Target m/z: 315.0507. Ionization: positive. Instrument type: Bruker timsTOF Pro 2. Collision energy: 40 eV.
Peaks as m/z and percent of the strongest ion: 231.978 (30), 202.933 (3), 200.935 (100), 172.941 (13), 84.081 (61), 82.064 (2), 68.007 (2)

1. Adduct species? [M+H]+
2. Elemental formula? C13H16BrFN2O
3. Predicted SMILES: CN(C(=O)c1cc(F)ccc1Br)C1CCNCC1
